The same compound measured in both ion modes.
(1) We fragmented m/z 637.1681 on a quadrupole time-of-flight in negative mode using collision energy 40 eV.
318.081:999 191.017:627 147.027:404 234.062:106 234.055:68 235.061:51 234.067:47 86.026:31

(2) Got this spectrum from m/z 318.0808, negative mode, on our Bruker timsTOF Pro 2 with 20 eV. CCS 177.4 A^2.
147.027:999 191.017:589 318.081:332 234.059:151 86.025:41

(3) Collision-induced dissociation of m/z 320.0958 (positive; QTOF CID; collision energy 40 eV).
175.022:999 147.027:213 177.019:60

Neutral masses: 319.0877 from 637.1681 as [2M-H]-; 319.0881 from 318.0808 as [M-H]-; 319.0885 from 320.0958 as [M+H]+.
{"formula": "C16H17NO4S", "fragments": "from the [M+H]+ precursor, 175.022 C10H7OS+; 147.027 C9H7S+", "smiles": "Cc1c(C(=O)N2CCOC(CC(=O)O)C2)sc2ccccc12", "name": "2-[4-(3-methyl-1-benzothiophene-2-carbonyl)morpholin-2-yl]acetic acid"}
